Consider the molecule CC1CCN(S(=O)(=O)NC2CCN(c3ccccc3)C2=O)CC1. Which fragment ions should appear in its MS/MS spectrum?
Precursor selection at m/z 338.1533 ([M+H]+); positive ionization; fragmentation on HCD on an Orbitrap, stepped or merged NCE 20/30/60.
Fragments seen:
55.0540 26 C4H7+
56.0492 65 C3H6N+
98.0960 22 C6H12N+
100.1117 999 C6H14N+
106.0647 284 C7H8N+
146.0630 26 C6H12NOS+
175.0864 22 C10H11N2O+
239.0485 137 C10H11N2O3S+
338.1529 89 C16H24N3O3S+
